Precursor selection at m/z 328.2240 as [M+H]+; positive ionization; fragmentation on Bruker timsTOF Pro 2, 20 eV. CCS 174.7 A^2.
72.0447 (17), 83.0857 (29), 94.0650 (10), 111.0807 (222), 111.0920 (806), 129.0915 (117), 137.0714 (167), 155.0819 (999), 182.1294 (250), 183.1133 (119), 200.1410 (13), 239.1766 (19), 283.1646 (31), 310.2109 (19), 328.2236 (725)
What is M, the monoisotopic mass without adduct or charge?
327.2158
Candidate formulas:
C17H25N7 (-1.3 ppm), C16H29N3O4 (+2.8 ppm), C16H29F4NO (-5.5 ppm); 18 CHNOPSFCl formulas within 10 ppm
What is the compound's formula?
C16H29N3O4
Key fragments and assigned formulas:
182.1294 C9H16N3O+, 155.0819 C7H11N2O2+, 111.0920 C6H11N2+
Top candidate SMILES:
CCC(CC)(CC(=O)O)NC(=O)C1CCN(C(=O)N(C)C)CC1
